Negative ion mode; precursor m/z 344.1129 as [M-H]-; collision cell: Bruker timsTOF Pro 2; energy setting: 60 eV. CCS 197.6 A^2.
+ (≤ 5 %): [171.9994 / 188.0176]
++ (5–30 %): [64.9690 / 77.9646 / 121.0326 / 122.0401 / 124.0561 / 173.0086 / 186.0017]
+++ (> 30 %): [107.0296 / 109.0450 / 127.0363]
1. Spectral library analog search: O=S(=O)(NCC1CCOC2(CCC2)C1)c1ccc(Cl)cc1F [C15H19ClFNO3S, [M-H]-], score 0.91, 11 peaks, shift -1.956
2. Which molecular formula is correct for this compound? C16H21F2NO3S
3. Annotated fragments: 127.0363 C7H5F2-; 109.0450 C7H6F-; 107.0296 C7H4F-
4. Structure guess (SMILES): Cc1cc(S(=O)(=O)NCC2CCOC3(CCC3)C2)c(F)cc1F
